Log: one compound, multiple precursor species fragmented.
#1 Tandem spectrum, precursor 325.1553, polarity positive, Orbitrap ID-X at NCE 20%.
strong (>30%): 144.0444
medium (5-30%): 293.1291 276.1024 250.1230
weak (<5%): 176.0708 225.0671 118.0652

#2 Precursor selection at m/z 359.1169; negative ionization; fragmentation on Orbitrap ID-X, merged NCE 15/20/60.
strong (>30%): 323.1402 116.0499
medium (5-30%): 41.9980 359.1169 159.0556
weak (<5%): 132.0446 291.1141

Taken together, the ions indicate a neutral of 324.1480 from 325.1553 as [M+H]+, 324.1475 from 359.1169 as [M+Cl]-.
- What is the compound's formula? C19H20N2O3
- For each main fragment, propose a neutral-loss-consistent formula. from the [M+H]+ precursor, 293.1291 C18H17N2O2+; 276.1024 C18H14NO2+; 144.0444 C9H6NO+
- Can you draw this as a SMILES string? COc1cccc(C(CNC(=O)c2cc3ccccc3[nH]2)OC)c1
